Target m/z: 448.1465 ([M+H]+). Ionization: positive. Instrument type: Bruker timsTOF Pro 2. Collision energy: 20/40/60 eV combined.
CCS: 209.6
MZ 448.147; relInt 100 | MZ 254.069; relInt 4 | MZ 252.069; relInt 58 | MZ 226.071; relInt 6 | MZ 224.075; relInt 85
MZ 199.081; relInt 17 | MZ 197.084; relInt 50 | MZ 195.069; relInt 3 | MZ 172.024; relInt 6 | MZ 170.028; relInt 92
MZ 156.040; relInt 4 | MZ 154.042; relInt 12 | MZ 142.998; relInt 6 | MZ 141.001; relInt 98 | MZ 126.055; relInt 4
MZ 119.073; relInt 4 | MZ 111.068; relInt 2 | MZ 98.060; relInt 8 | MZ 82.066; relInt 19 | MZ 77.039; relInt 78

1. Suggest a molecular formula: C22H26ClN3O3S
2. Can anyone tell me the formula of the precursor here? C22H27ClN3O3S+
3. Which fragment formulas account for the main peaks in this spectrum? 252.069 C12H14NO3S+; 224.075 C11H14NO2S+; 197.084 C10H14ClN2+; 170.028 C7H8NO2S+; 154.042 C8H9ClN+; 141.001 C6H5O2S+; 82.066 C5H8N+; 77.039 C6H5+
4. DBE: 11
5. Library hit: 1-[1-(benzenesulfonyl)piperidine-4-carbonyl]-4-(3-chlorophenyl)piperazine
6. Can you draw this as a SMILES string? O=C(C1CCN(S(=O)(=O)c2ccccc2)CC1)N1CCN(c2cccc(Cl)c2)CC1
